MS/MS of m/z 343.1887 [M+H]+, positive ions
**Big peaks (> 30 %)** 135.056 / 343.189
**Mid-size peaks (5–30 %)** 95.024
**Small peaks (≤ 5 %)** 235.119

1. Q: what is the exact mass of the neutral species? 342.1804
2. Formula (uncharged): C17H22N6O2
3. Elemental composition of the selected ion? C17H23N6O2+
4. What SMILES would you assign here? CN(C)c1nc(O)cc(C2CCN(C(=O)c3cnn(C4CC4)c3)C2)n1
5. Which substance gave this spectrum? 6-[1-(1-cyclopropyl-1H-pyrazole-4-carbonyl)pyrrolidin-3-yl]-2-(dimethylamino)pyrimidin-4-ol
6. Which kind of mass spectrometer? Bruker timsTOF Pro 2
7. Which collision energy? 20/40/60 eV combined
8. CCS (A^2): 184.1
